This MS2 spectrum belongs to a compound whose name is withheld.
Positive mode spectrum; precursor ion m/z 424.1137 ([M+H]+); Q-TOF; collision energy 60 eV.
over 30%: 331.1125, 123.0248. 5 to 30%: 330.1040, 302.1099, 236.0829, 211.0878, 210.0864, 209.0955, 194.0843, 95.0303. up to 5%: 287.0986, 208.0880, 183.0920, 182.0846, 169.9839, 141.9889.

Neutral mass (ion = [M+H]+): 424.1137 - 1.0073 = 423.1064 Da.
Mass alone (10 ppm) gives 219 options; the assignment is C22H18FN3O3S, error +2.7 ppm, RDBE 15.
Observed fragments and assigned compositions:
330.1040 C20H13FN3O+, loss of C2H6O2S
302.1099 C19H13FN3+, loss of C3H6O3S
123.0248 C7H4FO+, loss of C15H15N3O2S
95.0303 C6H4F+, loss of C16H15N3O3S
Substructure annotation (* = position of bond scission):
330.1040 *c1ccc(F)c(C(=O)Nc2ccc(-c3nc4ccccc4[nH]3)cc2)c1
123.0248 *C(=O)c1cc(*)ccc1F
95.0303 *c1ccc(F)c(*)c1
Which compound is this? N-[4-(1H-1,3-benzodiazol-2-yl)phenyl]-5-(ethanesulfonyl)-2-fluorobenzamide, C22H18FN3O3S, SMILES CCS(=O)(=O)c1ccc(F)c(C(=O)Nc2ccc(-c3nc4ccccc4[nH]3)cc2)c1.
